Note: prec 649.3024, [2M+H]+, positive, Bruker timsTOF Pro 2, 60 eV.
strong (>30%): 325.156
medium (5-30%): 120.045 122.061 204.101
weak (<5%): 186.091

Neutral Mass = 324.1474
Formula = C19H20N2O3
Smiles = Cc1ccc(C(=O)N2CCC(c3ccccc3C(=O)O)CC2)cn1
